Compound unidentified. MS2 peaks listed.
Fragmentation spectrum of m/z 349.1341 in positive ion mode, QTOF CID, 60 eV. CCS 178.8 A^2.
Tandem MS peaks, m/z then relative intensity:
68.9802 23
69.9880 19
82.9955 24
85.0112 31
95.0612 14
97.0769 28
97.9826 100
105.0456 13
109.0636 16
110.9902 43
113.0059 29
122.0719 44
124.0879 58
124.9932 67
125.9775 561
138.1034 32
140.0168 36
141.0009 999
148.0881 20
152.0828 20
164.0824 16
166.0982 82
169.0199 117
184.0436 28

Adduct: [M+H]+
Precursor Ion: C16H21N4O3S+
Fragments: 166.0982 C8H12N3O+; 141.0009 C6H5O2S+; 124.0879 C6H10N3+; 122.0719 C6H8N3+; 110.9902 C5H3OS+
Formula: C16H20N4O3S
Rdbe: 9
Smiles: C1C(c2ccnc(N(C)C)n2)OCCN1C(=O)c1sccc1OC
